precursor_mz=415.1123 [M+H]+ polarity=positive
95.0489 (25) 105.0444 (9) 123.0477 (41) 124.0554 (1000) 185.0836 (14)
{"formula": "C21H19FN2O4S", "name": "2-[2-fluoro(methylsulfonyl)anilino]-N-(4-phenoxyphenyl)acetamide", "smiles": "CS(=O)(=O)N(CC(=O)Nc1ccc(Oc2ccccc2)cc1)c1ccccc1F", "instrument": "Orbitrap ID-X", "collision_energy": "NCE 60"}
